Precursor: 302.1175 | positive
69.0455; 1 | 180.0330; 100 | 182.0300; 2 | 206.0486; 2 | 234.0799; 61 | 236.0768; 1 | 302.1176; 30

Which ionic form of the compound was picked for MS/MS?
[M+H]+
Top-ranked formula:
C15H16ClN5
Fragment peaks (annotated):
234.0799 C12H13ClN3+, 180.0330 C8H7ClN3+
Which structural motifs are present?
nitrile, pyridine, piperidine, imidazole, aryl chloride
What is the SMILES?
C1CN(c2nc(C)c(C#N)cc2Cl)CCC1n1ccnc1
Instrument:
Bruker timsTOF Pro 2
Energy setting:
20 eV
Collision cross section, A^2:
180.1
